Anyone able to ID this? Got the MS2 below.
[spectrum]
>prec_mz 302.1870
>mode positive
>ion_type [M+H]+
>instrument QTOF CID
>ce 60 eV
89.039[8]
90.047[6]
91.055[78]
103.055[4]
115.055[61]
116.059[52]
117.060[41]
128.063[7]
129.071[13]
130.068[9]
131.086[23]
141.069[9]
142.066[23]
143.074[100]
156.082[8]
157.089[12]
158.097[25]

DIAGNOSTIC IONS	91.055 = benzyl/tropylium
FORMULA	C17H23N3O2
GROUPS	amide, alcohol, tertiary amine, nitrile, benzene ring, piperidine
SMILES	CC(C)(C#N)c1ccccc1CN1CCCC(O)(C(N)=O)C1
